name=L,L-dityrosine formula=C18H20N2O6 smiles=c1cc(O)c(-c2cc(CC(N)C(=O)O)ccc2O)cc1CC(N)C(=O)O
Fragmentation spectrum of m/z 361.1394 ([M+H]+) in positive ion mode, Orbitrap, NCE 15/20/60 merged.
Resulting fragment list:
mzs: [361.1388,315.1342,235.0758,207.0808,105.0698,209.0964,283.0968,254.1178,237.0914,191.0857,194.0728,106.0731]
intensities: [1.000,0.986,0.490,0.456,0.391,0.316,0.300,0.299,0.284,0.267,0.208,0.204]
